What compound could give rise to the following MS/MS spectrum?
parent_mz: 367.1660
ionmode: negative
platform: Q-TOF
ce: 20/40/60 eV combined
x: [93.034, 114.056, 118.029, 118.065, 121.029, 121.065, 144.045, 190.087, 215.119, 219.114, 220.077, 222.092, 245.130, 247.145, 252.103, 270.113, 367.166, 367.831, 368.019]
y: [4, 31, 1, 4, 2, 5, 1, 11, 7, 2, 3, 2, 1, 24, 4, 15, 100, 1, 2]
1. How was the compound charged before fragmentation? [M-H]-
2. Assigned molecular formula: C21H24N2O4
3. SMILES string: c1(CNC(=O)C2CCCN2C(=O)c2ccccc2O)ccc(COC)cc1
